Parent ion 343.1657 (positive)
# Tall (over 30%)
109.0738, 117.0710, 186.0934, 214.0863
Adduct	[M+H]+
Neutral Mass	342.1580
Candidate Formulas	C10H24FN6O4P (+1.0 ppm), C19H22N2O4 (+1.4 ppm), C17H19FN6O (-5.9 ppm); 58 CHNOPSFCl formulas within 10 ppm
Formula	C19H22N2O4
Fragments	214.0863 C13H12NO2+, 186.0934 C12H12NO+
Groups	carboxylic acid, amide, benzene ring, piperidine
Smiles	O=C(O)C1CCCN(C(=O)CCCc2ncc(-c3ccccc3)o2)C1
Instrument	Bruker timsTOF Pro 2
Collision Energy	40 eV
Ccs	178.7
